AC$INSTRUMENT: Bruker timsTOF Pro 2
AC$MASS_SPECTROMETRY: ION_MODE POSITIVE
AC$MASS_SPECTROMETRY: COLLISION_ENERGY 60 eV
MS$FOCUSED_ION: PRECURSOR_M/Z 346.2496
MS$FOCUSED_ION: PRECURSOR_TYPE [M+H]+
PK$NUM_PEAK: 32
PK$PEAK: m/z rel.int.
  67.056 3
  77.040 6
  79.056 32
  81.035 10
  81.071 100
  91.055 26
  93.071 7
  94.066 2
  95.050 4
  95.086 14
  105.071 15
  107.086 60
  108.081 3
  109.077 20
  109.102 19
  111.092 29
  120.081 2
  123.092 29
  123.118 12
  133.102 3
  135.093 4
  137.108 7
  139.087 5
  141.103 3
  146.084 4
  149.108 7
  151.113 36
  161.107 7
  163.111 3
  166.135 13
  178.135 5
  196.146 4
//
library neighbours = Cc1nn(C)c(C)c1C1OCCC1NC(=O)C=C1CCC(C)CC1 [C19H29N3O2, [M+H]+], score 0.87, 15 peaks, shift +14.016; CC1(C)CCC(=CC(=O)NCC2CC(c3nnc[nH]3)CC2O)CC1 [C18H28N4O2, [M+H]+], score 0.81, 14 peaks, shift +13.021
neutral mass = 345.2416
formula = C20H31N3O2
fragments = 151.113 C10H15O+, 111.092 C6H11N2+, 107.086 C8H11+, 81.071 C6H9+, 79.056 C6H7+
groups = amide; pyrazole
smiles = C1CC(NC(=O)C=C2CCC(C)(C)CC2)C(c2c(C)nn(C)c2C)O1
name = 2-(4,4-dimethylcyclohexylidene)-N-[(2R,3S)-2-(1,3,5-trimethyl-1H-pyrazol-4-yl)oxolan-3-yl]acetamide
